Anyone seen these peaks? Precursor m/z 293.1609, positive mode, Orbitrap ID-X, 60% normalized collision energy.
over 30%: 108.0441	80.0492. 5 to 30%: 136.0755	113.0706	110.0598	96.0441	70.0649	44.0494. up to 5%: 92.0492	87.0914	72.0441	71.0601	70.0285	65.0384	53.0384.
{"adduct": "[M+H]+", "neutral_mass": "292.1535", "precursor_ion": "C14H21N4O3+", "fragments": "113.0706 C5H9N2O+; 110.0598 C6H8NO+; 108.0441 C6H6NO+; 96.0441 C5H6NO+; 80.0492 C5H6N+", "formula": "C14H20N4O3", "rdbe": "7", "groups": "lactam; urea; pyridine; piperazine", "smiles": "CCOc1ncccc1CNC(=O)N1CCNC(=O)C1C"}
